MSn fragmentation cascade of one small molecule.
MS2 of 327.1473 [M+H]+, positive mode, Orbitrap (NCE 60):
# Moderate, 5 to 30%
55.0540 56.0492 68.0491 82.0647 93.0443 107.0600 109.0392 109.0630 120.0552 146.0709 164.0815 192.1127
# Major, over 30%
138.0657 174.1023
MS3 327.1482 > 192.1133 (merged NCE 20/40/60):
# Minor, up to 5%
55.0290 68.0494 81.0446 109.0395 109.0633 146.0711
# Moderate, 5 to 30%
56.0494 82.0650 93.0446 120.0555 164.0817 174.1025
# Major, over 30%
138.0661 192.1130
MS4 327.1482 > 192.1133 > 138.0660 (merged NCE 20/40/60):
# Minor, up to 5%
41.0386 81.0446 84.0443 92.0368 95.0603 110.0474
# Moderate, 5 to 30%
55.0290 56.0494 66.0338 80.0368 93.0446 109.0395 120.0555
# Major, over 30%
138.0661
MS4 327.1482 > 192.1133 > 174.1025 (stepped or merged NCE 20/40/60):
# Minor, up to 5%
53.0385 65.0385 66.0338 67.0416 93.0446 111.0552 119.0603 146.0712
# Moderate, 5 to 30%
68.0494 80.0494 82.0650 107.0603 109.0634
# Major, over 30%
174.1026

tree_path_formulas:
C14H23N4O3S+ -(C4H9NO2S)-> C10H14N3O+ -(C4H6)-> C6H8N3O+
C14H23N4O3S+ -(C4H9NO2S)-> C10H14N3O+ -(H2O)-> C10H12N3+
- Molecular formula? C14H22N4O3S
- Known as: {2-[4-(pyrrolidine-1-sulfonyl)piperidin-1-yl]pyrimidin-4-yl}methanol
- Inferred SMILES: O=S(=O)(C1CCN(c2nccc(CO)n2)CC1)N1CCCC1
